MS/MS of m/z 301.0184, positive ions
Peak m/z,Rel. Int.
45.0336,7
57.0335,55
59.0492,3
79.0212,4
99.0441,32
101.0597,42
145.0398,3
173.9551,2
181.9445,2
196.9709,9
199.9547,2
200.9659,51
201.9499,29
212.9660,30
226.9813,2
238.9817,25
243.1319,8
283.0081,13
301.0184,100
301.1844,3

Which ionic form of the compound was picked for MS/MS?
[M+H]+
Formula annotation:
C11H13BrN2O3
In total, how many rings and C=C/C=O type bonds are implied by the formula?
6
Which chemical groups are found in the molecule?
amide; pyridine; aryl bromide
Best-matching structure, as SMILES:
O=C(NCC1COCCO1)c1ncccc1Br
Which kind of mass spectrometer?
Orbitrap ID-X
Which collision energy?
NCE 20
